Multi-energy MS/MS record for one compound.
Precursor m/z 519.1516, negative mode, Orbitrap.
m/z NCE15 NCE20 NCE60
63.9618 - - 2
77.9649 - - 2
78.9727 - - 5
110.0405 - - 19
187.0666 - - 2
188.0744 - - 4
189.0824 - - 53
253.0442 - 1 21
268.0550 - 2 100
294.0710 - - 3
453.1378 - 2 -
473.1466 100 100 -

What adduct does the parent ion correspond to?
[M+HCOO]-
For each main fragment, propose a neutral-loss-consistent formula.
473.1466 C23H23F2N4O3S-; 110.0405 C6H5FN-
MolecularFormula:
C23H24F2N4O3S
Canonical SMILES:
Cc1nn(-c2ccc(F)cc2)c(C)c1S(=O)(=O)N1CCC(C(=O)Nc2ccccc2F)CC1
